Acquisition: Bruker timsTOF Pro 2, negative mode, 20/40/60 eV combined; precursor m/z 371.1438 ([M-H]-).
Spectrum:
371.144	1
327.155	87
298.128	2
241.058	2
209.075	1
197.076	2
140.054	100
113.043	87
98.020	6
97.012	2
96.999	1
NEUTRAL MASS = 372.1508
FRAGMENTS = 327.155 C19H23N2OS-, 140.054 C7H10NS-
NEUTRAL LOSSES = CO2 (carbon dioxide) to 327.155
FORMULA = C20H24N2O3S
RDBE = 10
GROUPS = carboxylic acid; amide; benzene ring; piperidine; thiazole
SMILES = CC(C)(C)c1ncsc1C(=O)N1CCC(C(=O)O)(c2ccccc2)CC1
NAME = 1-(4-tert-butyl-1,3-thiazole-5-carbonyl)-4-phenylpiperidine-4-carboxylic acid
